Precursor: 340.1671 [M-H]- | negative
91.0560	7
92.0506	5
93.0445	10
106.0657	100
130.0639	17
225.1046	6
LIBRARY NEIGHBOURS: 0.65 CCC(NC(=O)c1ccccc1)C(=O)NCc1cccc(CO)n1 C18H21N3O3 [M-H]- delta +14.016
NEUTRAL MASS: 341.1739
FORMULA: C19H23N3O3
FRAGMENTS: 225.1046 C14H13N2O-; 92.0506 C6H6N-; 91.0560 C7H7-
SMILES: Cc1ccc(-n2ncc(C(=O)N3CCC(C(=O)O)C3)c2C(C)C)cc1
INSTRUMENT: Bruker timsTOF Pro 2
COLLISION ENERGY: 60 eV
CCS: 196.7
